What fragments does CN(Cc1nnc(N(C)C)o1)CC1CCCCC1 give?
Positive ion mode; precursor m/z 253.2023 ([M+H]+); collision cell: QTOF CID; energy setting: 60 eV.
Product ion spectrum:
> 30 %: 72.045 | 5–30 %: 97.102 [C7H13+] / 140.144 [C9H18N+] | ≤ 5 %: 69.070 [C5H9+] / 126.068 [C5H8N3O+]
CCS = 165.7
